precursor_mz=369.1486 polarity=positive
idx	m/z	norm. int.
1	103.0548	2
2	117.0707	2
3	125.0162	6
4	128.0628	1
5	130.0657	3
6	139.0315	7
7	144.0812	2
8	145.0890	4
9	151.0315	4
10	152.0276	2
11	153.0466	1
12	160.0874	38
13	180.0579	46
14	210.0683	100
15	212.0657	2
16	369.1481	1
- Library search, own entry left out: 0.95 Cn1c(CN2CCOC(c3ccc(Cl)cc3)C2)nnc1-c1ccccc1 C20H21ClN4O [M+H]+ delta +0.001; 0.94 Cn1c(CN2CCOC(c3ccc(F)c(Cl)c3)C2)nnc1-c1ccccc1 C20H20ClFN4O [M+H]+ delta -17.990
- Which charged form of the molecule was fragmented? [M+H]+
- What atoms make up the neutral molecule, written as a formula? C20H21ClN4O
- Precursor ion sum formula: C20H22ClN4O+
- Which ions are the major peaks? 210.0683 C11H13ClNO+; 180.0579 C10H11ClN+; 160.0874 C9H10N3+; 151.0315 C9H8Cl+; 145.0890 C10H11N+; 139.0315 C8H8Cl+; 125.0162 C7H6Cl+
- Substructure-indicative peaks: 125.0162 = chlorobenzyl
- Assigned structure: Cn1c(CN2CCOC(c3cccc(Cl)c3)C2)nnc1-c1ccccc1
- Molecule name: 2-(3-chlorophenyl)-4-[(4-methyl-5-phenyl-4H-1,2,4-triazol-3-yl)methyl]morpholine
- Instrument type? Bruker timsTOF Pro 2
- Which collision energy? 40 eV
- CCS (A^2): 186.7
